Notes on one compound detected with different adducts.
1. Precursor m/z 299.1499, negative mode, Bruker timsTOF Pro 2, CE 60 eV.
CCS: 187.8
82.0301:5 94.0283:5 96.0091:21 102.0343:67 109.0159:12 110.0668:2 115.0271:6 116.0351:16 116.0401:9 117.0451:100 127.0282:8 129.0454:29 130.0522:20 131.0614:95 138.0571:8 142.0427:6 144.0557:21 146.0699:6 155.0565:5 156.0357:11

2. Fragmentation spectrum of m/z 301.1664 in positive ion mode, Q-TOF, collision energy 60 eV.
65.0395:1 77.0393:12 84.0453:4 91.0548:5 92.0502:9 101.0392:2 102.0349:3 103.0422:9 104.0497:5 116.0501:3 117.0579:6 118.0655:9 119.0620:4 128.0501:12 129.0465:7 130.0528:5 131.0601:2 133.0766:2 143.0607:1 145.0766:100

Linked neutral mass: 300.1572 from 299.1499 as [M-H]-; 300.1591 from 301.1664 as [M+H]+
1. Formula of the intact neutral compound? C16H20N4O2
2. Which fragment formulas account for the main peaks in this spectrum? from the [M+H]+ precursor, 145.0766 C9H9N2+; 128.0501 C9H6N+; 103.0422 C7H5N+; 92.0502 C6H6N+; 77.0393 C6H5+
3. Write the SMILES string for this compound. CCN1CC(C(=O)NCc2nc3ccccc3n2C)CC1=O
4. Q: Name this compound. 1-ethyl-N-[(1-methyl-1H-1,3-benzodiazol-2-yl)methyl]-5-oxopyrrolidine-3-carboxamide
